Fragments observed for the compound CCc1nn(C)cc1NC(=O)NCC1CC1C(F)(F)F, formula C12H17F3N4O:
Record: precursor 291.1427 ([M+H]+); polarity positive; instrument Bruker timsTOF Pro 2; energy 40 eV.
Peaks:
69.045 2 C3H5N2+
81.046 3
82.066 2 C5H8N+
83.061 3 C4H7N2+
95.061 6
96.056 2
103.036 3 C5H5F2+
109.077 8 C6H9N2+
124.051 26 C5H6N3O+
124.088 2
135.055 3 C7H7N2O+
137.059 6
152.082 100 C7H10N3O+
